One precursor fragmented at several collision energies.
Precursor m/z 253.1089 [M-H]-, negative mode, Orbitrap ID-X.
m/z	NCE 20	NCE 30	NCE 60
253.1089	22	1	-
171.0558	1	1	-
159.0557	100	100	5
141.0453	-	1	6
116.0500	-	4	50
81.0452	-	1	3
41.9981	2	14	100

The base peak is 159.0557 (C9H7N2O-) when the collision energy is low and 41.9981 (CNO-) when it is high.
Question: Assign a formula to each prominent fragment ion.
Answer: 159.0557 C9H7N2O-, 116.0500 C8H6N-, 41.9981 CNO-
Question: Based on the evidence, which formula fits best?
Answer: C14H14N4O
Question: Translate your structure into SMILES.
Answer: Cc1cc(CNC(=O)c2cc3ccccc3[nH]2)n[nH]1
